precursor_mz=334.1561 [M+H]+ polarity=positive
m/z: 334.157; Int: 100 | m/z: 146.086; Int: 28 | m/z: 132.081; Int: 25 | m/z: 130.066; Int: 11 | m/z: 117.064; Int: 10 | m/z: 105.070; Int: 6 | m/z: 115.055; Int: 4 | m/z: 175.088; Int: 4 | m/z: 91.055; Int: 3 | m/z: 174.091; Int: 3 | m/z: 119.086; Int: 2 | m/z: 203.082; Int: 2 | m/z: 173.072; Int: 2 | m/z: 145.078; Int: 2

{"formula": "C20H19N3O2", "precursor_ion": "C20H20N3O2+", "fragments": "146.086 C9H10N2+; 132.081 C9H10N+; 130.066 C9H8N+", "groups": "amide, benzene ring, pyrimidine", "smiles": "Cc1cccc2c(=O)n(CC(=O)N3CCc4ccccc4C3)cnc12", "instrument": "Bruker timsTOF Pro 2", "collision_energy": "stepped 20/40/60 eV", "ccs": "184.3"}
